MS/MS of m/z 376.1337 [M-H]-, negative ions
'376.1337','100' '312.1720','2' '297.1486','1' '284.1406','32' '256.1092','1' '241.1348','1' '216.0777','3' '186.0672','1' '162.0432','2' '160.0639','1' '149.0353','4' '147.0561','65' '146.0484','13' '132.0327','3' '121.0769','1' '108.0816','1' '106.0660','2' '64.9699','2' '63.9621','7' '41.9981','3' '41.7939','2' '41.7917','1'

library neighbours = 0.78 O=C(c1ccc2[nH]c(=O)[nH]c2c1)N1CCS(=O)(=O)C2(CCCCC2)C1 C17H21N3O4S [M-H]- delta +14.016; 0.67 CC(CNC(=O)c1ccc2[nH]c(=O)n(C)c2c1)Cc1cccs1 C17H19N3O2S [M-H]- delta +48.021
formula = C18H23N3O4S
diagnostic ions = 41.9981 = cyanate
groups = amide; sulfone; benzene ring; imidazole
smiles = Cn1c(=O)[nH]c2ccc(C(=O)N3CCS(=O)(=O)C4(CCCCC4)C3)cc21
instrument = Orbitrap ID-X
collision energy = merged NCE 20/45/60
